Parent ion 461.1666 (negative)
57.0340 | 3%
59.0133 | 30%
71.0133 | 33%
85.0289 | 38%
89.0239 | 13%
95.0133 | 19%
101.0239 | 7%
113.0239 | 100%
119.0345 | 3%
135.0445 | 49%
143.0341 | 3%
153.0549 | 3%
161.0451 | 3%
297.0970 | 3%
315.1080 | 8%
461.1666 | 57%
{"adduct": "[M-H]-", "candidate_formulas": "C20H30O12 (+0.3 ppm), C30H23FN2O2 (-1.0 ppm), C17H30F4N4O2S2 (-1.6 ppm), C17H28ClFN8O2S (+2.2 ppm), C21H29ClF6O2 (-4.7 ppm); 130 CHNOPSFCl formulas within 5 ppm", "formula": "C20H30O12", "fragments": "135.0445 C8H7O2-, 113.0239 C5H5O3-, 85.0289 C4H5O2-, 71.0133 C3H3O2-, 59.0133 C2H3O2-", "diagnostic_ions": "113.0239 = hexuronic-acid or hexose ring fragment, 59.0133 = acetate or sugar cross-ring ion", "np_class": "Shikimates and Phenylpropanoids; Phenylethanoids (C6-C2)", "name": "Verbasoside", "smiles": "CC1OC(OC2C(O)C(CO)OC(OCCc3ccc(O)c(O)c3)C2O)C(O)C(O)C1O", "reported_from": "Rehmannia glutinosa, Barleria strigosa, Phyla dulcis, among others", "instrument": "Orbitrap ID-X", "collision_energy": "merged NCE 20/45/60"}
